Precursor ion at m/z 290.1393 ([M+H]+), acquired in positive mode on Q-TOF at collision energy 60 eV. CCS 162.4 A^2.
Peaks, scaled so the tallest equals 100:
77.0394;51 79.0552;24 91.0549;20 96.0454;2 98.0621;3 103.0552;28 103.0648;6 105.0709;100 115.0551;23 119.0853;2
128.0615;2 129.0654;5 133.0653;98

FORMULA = C16H19NO4
GROUPS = carboxylic acid; amide; benzene ring; pyrrolidine
SMILES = O=C(O)C1CCN(C(=O)CC2OCCc3ccccc32)C1
